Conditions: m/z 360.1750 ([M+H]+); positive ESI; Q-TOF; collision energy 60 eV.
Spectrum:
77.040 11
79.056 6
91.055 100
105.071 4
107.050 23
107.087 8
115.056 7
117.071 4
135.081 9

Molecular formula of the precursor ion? C19H26N3O2S+
Which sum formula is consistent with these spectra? C19H25N3O2S
Double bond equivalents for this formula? 9
What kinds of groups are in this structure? amide, tertiary amine, benzene ring, pyrrolidine, thiazole
Structure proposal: CCOc1ccccc1CN1CCC(NC(C)=O)(c2nc(C)cs2)C1
